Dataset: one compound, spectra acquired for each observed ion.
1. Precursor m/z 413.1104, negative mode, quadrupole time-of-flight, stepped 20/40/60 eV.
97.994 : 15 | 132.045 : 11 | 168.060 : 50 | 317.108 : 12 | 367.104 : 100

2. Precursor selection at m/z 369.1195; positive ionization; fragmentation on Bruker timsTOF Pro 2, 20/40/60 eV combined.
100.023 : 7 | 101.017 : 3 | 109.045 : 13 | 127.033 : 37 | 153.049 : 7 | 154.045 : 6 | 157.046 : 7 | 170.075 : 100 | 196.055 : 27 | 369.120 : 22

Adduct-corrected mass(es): 368.1122 from 413.1104 as [M+HCOO]-, 368.1122 from 369.1195 as [M+H]+.
1. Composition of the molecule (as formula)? C16H18F2N4O2S
2. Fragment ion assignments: from the [M+H]+ precursor, 170.075 C7H12N3S+, 157.046 C8H7F2O+, 154.045 C8H6F2N+, 127.033 C5H7N2S+
3. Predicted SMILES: O=C(NCc1ccccc1OC(F)F)N1CCN(c2nccs2)CC1
